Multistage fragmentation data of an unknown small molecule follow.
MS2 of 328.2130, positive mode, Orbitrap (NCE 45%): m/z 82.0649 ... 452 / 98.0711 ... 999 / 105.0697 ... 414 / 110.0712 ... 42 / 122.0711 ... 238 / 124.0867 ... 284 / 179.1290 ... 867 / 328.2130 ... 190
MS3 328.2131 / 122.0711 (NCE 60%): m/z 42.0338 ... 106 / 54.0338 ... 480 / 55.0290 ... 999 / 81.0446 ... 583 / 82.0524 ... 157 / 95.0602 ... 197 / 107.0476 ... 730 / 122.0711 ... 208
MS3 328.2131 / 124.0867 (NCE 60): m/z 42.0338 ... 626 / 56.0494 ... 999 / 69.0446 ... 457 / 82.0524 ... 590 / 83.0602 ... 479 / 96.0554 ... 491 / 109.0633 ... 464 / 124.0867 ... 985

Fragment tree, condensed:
C18H26N5O+, minus C12H18N2O gives C6H8N3+
C18H26N5O+, minus C12H16N2O gives C6H10N3+
Adduct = [M+H]+
Formula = C18H25N5O
Smiles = Cc1ccc(CNC(=O)CN2CCN(c3nccn3C)CC2)cc1
